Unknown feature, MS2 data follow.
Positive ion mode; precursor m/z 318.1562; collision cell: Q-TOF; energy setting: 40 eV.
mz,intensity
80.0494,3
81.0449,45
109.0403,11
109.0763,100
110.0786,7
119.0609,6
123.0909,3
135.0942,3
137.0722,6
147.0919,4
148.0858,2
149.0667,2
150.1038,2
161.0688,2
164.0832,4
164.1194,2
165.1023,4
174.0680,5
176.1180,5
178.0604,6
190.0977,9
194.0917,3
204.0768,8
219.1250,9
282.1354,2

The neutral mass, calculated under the [M+H]+ assumption, is 318.1562 - 1.0073 = 317.1489 Da.
Entry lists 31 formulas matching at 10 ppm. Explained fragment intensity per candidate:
C15H19N5O3 +0.4 ppm, 95%
C10H20ClN9O +3.1 ppm, 91%
C9H20N9O2P +3.7 ppm, 97%
C13H18F3N5O +8.1 ppm, 96%
Tie-break: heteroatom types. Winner C15H19N5O3 (+0.4 ppm, RDBE 9); runner-up C9H20N9O2P needs more element kinds.
Fragment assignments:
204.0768 C10H10N3O2+, loss of C5H10N2O
190.0977 C10H12N3O+, loss of C5H8N2O2
178.0604 C8H8N3O2+, loss of C7H12N2O
176.1180 C10H14N3+, loss of C5H6N2O3
137.0722 C7H9N2O+, loss of C8H11N3O2
119.0609 C7H7N2+, loss of C8H13N3O3
109.0763 C6H9N2+, loss of C9H11N3O3
109.0403 C5H5N2O+, loss of C10H15N3O2
81.0449 C4H5N2+, loss of C11H15N3O3
Substructure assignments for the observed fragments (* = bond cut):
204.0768 *c1nc(C)cc(C(=O)NC2CCOC2*)n1
109.0763 *C(*)c1cnn(CC)c1
109.0403 *c1cc(C)nc(O)n1
81.0449 *Cn1cc(*)cn1
Our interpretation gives N-[(2R,3S)-2-(1-ethyl-1H-pyrazol-4-yl)oxolan-3-yl]-2-hydroxy-6-methylpyrimidine-4-carboxamide (C15H19N5O3): CCn1cc(C2OCCC2NC(=O)c2cc(C)nc(O)n2)cn1
